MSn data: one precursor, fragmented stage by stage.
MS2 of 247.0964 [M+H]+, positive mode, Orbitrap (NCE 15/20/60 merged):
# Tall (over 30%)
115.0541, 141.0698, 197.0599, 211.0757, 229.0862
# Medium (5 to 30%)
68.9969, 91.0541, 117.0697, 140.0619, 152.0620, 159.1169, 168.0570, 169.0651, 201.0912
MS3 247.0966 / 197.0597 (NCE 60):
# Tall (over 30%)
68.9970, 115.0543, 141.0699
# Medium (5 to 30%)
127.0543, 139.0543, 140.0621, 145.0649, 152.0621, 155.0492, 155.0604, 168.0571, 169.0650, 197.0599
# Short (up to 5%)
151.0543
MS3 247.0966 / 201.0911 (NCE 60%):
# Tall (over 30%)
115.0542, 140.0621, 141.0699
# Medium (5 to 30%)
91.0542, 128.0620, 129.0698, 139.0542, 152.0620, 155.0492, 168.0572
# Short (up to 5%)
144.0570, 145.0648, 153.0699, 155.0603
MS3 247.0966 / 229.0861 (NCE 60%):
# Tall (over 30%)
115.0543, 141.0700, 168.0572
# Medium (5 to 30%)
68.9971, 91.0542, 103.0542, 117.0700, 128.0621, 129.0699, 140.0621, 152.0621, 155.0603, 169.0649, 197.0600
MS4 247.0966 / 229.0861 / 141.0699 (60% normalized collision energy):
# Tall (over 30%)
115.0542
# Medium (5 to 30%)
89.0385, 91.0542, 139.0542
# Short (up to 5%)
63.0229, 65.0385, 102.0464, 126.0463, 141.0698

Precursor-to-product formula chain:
C14H15O4+, minus CH6O2 gives C13H9O2+
C14H15O4+, minus CH2O2 gives C13H13O2+
C14H15O4+, minus H2O gives C14H13O3+, minus C3H4O3 gives C11H9+
Give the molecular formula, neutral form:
C14H14O4
What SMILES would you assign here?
COC1=CC(=O)OC(C=Cc2ccccc2)C1O
